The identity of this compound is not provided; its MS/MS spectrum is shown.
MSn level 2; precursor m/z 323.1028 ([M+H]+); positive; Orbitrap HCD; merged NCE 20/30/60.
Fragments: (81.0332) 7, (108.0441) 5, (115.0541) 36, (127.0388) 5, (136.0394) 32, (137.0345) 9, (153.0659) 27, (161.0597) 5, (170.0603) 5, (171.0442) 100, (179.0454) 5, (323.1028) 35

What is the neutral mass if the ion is [M+H]+? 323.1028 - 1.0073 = 322.0955 Da.
There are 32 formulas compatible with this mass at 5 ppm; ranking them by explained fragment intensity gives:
C9H16FN6O4P +0.2 ppm, 100%
C18H14N2O4 +0.5 ppm, 100%
C15H15FN2O5 -3.0 ppm, 100%
C12H15N6O3P +3.7 ppm, 100%
C11H14N8O2S -1.6 ppm, 98%
Tied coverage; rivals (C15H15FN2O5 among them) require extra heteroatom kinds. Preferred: C18H14N2O4, +0.5 ppm, RDBE 13.
Interpretation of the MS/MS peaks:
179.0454 C8H7N2O3+, loss of C10H8O
171.0442 C11H7O2+, loss of C7H8N2O2
170.0603 C11H8NO+, loss of C7H7NO3
153.0659 C7H9N2O2+, loss of C11H6O2
136.0394 C7H6NO2+, loss of C11H9NO2
115.0541 C9H7+, loss of C9H8N2O4
81.0332 C5H5O+, loss of C13H10N2O3
The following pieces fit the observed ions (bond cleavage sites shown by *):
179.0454 *C(=O)NN=Cc1ccc(O)c(O)c1
171.0442 *C(=O)c1cc2ccccc2cc1O
170.0603 *NC(=O)c1cc2ccccc2cc1*
153.0659 *NN=Cc1ccc(O)c(O)c1
The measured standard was Dynasore (C18H14N2O4), SMILES O=C(NN=Cc1ccc(O)c(O)c1)c1cc2ccccc2cc1O.
Chemical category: Naphthalenecarboxylic acids and derivatives
